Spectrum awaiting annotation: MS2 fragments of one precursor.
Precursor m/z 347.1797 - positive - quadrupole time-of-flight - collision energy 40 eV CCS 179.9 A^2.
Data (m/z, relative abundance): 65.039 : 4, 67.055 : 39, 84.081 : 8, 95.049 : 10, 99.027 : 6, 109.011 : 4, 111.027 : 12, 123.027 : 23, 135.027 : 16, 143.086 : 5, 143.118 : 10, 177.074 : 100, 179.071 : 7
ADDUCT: [M+H]+
FORMULA: C19H26N2O2S
SMILES: N(C(C)=O)C1CCN(C(=O)C2(Sc3ccccc3)CCCC2)CC1
